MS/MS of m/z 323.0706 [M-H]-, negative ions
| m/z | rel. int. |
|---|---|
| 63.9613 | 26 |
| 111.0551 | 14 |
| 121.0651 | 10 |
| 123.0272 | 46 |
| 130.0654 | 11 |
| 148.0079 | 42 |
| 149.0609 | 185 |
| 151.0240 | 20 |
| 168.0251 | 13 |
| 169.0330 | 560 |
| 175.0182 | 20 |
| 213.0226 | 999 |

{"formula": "C14H16N2O5S", "fragments": "213.0226 C9H9O4S-; 169.0330 C8H9O2S-; 149.0609 C9H9O2-; 123.0272 C7H7S-", "smiles": "CCc1oncc1NS(=O)(=O)c1cc(C)c(C)c(C(=O)O)c1", "instrument": "Bruker timsTOF Pro 2", "collision_energy": "stepped 20/40/60 eV", "ccs": "184.6"}
